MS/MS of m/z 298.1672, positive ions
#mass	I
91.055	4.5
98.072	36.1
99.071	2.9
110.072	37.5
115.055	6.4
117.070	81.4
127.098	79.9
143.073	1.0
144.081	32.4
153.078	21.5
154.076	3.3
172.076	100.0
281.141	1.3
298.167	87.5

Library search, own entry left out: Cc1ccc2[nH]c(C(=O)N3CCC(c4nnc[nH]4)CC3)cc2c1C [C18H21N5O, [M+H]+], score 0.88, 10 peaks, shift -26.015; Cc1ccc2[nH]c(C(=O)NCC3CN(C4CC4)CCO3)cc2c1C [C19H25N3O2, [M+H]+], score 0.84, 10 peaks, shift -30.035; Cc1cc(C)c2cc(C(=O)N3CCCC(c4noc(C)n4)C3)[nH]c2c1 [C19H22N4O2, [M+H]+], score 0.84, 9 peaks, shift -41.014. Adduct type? [M+H]+. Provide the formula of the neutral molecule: C16H19N5O. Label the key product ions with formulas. 172.076 C11H10NO+, 127.098 C5H11N4+, 110.072 C5H8N3+. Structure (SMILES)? c1(C)nnc(CNC(=O)c2cc3c(C)c(C)ccc3[nH]2)n1C. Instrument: Bruker timsTOF Pro 2. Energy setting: 20/40/60 eV combined.
